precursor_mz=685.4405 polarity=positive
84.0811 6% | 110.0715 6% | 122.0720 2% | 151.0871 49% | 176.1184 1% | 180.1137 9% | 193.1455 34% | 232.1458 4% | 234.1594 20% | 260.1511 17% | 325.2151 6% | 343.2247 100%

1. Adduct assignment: [2M+H]+
2. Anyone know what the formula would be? C18H26N6O
3. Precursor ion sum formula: C36H53N12O2+
4. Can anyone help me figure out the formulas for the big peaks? 343.2247 C18H27N6O+; 234.1594 C13H20N3O+; 232.1458 C13H18N3O+; 193.1455 C10H17N4+; 180.1137 C9H14N3O+; 151.0871 C8H11N2O+; 110.0715 C5H8N3+; 84.0811 C5H10N+
5. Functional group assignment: amide; piperidine; pyrazole
6. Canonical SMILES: C(c1cc(C(=O)N2CCC(Nc3ccc(C)nn3)CC2)[nH]n1)C(C)C
7. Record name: 6-methyl-N-{1-[3-(2-methylpropyl)-1H-pyrazole-5-carbonyl]piperidin-4-yl}pyridazin-3-amine
8. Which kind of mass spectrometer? Bruker timsTOF Pro 2
9. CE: 60 eV
10. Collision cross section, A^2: 260.9
